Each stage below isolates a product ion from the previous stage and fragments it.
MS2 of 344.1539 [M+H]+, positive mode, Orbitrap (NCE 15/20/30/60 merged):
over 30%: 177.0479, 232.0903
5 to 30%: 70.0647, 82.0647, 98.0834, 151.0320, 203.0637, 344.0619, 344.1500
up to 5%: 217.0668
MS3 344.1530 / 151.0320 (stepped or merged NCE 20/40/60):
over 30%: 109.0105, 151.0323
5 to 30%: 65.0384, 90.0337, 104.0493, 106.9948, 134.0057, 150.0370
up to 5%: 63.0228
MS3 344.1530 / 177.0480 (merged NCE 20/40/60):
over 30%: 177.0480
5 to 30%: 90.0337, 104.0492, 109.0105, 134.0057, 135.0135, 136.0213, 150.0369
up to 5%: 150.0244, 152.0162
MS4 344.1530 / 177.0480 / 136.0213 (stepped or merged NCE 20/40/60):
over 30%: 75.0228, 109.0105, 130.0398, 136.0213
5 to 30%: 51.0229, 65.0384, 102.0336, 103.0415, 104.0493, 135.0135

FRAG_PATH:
C17H22N5OS+, minus C10H15N3O gives C7H7N2S+
C17H22N5OS+, minus C8H13N3O gives C9H9N2S+, minus C2H3N gives C7H6NS+
Formula: C17H21N5OS
Smiles: CC(C)c1noc(CN2CCN(c3nsc4ccccc34)CC2)n1
Name: 3-(4-{[3-(propan-2-yl)-1,2,4-oxadiazol-5-yl]methyl}piperazin-1-yl)-1,2-benzothiazole
